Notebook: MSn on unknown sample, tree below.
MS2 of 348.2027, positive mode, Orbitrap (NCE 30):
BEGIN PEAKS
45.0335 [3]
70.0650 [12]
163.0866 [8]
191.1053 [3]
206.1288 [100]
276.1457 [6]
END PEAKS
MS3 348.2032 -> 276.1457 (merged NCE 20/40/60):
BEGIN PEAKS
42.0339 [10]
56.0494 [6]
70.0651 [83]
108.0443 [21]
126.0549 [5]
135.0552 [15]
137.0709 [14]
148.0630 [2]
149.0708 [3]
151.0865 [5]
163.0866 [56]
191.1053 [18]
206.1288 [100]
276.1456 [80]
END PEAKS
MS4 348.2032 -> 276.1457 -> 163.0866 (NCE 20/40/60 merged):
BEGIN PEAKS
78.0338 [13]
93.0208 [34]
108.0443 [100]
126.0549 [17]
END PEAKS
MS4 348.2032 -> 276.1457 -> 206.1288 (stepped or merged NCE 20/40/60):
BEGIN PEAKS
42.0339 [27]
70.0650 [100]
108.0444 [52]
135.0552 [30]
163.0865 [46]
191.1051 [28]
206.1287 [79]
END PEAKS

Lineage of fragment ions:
C17H26N5O3+ -(C4H8O)-> C13H18N5O2+ -(C4H7N3O)-> C9H11N2O+
C17H26N5O3+ -(C4H8O)-> C13H18N5O2+ -(C2H2N2O)-> C11H16N3O+
- Ionization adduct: [M+H]+
- Formula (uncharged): C17H25N5O3
- Candidate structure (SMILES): CCOC(C)c1noc(CN2CCN(c3cncc(OC)c3)CC2)n1
